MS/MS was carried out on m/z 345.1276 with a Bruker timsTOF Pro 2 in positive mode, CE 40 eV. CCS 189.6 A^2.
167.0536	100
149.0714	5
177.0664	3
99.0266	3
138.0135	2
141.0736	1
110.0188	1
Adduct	[M+H]+
Candidate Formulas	C11H20N8OS2 (+0.5 ppm), C15H21FN2O4S (-0.8 ppm), C9H22FN6O3PS (+2.2 ppm), C18H20N2O3S (+2.5 ppm), C10H25ClN6OS2 (-4.8 ppm); 81 CHNOPSFCl formulas within 10 ppm
Formula	C18H20N2O3S
Smiles	CCCc1cc(C(=O)Nc2ccc3c(c2)NC(=O)C(C)O3)sc1C
